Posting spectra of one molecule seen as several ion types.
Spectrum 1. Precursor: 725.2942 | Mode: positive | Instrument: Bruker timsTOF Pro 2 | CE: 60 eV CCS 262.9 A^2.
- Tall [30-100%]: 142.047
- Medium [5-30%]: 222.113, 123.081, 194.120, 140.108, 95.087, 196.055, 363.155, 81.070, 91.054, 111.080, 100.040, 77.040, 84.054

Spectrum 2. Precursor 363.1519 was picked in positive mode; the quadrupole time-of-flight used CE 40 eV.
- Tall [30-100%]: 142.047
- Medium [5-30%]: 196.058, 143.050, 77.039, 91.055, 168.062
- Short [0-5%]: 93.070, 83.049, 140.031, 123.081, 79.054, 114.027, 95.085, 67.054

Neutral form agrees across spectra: 362.1435 from 725.2942 as [2M+H]+; 362.1446 from 363.1519 as [M+H]+.
{"formula": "C19H20F2N2O3", "fragments": "from the [2M+H]+ precursor, 142.047 C7H6F2N+; 140.108 C8H14NO+; 95.087 C7H11+; 91.054 C7H7+; 81.070 C6H9+", "smiles": "C#CC(NC(=O)C1CC(=O)N(c2ccc(F)c(F)c2)C1)C1CCOCC1"}
